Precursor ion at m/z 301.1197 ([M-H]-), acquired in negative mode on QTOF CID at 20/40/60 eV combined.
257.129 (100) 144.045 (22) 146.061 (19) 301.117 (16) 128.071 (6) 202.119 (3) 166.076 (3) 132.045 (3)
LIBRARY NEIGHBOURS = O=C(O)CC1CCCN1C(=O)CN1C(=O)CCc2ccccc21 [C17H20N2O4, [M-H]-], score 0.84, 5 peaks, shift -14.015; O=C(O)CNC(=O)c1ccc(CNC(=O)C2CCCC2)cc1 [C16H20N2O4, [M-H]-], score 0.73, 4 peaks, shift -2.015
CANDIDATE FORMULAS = C16H18N2O4 (+1.1 ppm), C10H24Cl2N4O2 (-2.2 ppm), C12H14N8O2 (+9.9 ppm); 41 CHNOPSFCl formulas within 10 ppm
FORMULA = C16H18N2O4
FRAGMENTS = 257.129 C15H17N2O2-; 146.061 C9H8NO-; 144.045 C9H6NO-
NEUTRAL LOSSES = CO2 (carbon dioxide) to 257.129
SMILES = O=C(O)CC1CCCN1C(=O)CN1Cc2ccccc2C1=O
